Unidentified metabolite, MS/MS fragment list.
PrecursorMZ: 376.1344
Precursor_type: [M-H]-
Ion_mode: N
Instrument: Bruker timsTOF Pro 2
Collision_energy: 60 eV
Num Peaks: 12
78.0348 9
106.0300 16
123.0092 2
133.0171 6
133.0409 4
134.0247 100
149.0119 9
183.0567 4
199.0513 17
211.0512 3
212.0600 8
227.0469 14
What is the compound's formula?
C18H23N3O4S
Identified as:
N-[3-(diethylsulfamoyl)-4-ethoxyphenyl]pyridine-3-carboxamide
Write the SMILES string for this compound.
CCOc1ccc(NC(=O)c2cccnc2)cc1S(=O)(=O)N(CC)CC
